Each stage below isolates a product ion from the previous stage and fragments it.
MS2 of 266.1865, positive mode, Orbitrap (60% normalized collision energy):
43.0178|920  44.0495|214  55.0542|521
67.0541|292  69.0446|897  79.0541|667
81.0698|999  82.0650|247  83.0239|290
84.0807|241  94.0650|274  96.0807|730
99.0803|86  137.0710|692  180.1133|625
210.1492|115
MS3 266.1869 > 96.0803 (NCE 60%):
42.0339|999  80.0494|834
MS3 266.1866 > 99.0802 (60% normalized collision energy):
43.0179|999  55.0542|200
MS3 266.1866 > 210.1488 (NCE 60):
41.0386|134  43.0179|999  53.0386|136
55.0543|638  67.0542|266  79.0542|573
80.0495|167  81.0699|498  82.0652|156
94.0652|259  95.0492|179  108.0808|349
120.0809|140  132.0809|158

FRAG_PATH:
C14H24N3O2+ -(C8H14N2O2)-> C6H10N+
C14H24N3O2+ -(C8H13N3O)-> C6H11O+
C14H24N3O2+ -(C2H4N2)-> C12H20NO2+
Question: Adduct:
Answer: [M+H]+
Question: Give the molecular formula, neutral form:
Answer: C14H23N3O2
Question: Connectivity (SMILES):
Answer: Cc1noc(C2CCN(CC3CCCCO3)CC2)n1
